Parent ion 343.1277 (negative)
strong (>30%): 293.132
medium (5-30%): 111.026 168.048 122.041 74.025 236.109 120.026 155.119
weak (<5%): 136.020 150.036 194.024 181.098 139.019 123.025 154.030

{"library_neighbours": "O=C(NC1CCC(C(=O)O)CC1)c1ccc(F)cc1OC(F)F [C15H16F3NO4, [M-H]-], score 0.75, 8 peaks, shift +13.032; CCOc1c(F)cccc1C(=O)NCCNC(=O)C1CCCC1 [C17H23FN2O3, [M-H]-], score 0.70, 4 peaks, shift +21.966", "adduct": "[M-H]-", "candidate_formulas": "C16H19F3N2O3 (+0.6 ppm), C21H25ClS (-4.6 ppm), C17H26FO2PS (-7.4 ppm); 71 CHNOPSFCl formulas within 10 ppm", "formula": "C16H19F3N2O3", "rdbe": "7", "smiles": "O=C(CNC(=O)c1ccc(F)cc1OC(F)F)NC1CCCCC1", "instrument": "Bruker timsTOF Pro 2", "collision_energy": "40 eV", "ccs": "177.1"}
